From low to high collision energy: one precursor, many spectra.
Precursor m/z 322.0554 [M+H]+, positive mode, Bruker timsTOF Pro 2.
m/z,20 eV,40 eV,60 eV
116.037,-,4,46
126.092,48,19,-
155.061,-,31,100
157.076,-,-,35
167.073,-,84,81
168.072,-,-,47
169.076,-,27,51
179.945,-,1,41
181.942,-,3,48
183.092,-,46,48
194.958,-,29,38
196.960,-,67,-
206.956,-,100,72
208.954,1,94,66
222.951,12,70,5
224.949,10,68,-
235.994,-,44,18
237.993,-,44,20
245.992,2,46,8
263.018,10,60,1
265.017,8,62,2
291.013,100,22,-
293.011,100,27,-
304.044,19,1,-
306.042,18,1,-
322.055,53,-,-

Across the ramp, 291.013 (C13H12BrN2O+) is the base peak at the low end and 155.061 (C10H7N2+) at the high end.
- Formula: C14H16BrN3O
- SMILES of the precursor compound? CNC(=O)C1CCCC1Nc1ccc(Br)cc1C#N
